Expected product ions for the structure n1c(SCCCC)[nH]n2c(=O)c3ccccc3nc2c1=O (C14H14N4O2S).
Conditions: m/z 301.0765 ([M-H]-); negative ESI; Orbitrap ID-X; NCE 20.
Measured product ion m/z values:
213.0408(17) C10H5N4O2-;245.0127(6) C10H5N4O2S-;301.0755(100) C14H13N4O2S-
